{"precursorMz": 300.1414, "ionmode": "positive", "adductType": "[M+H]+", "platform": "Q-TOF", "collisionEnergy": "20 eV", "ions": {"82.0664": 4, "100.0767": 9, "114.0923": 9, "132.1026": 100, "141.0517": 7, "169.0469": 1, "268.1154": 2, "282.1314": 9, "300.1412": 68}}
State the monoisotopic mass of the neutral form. 299.1333. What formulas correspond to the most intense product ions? 282.1314 C15H18F2NO2+; 141.0517 C8H7F2+; 132.1026 C6H14NO2+; 114.0923 C6H12NO+; 100.0767 C5H10NO+; 82.0664 C5H8N+. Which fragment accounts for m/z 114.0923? C6H12NO+. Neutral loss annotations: H2O (water) to 282.1314. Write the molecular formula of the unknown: C15H19F2NO3. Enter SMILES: COC1CC(CO)N(C(=O)CCc2cccc(F)c2F)C1.
